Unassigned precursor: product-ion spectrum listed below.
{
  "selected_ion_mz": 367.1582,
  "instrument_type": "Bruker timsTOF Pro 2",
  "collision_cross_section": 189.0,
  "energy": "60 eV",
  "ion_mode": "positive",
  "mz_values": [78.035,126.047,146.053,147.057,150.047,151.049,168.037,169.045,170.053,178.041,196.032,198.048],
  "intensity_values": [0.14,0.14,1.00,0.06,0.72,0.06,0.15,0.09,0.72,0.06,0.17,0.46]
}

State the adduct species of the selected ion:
[M+H]+
What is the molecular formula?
C17H20F2N4O3
Assigned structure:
CC1CN(C(=O)c2ccc3nnc(C(F)F)n3c2)CC2(CCOCC2)O1
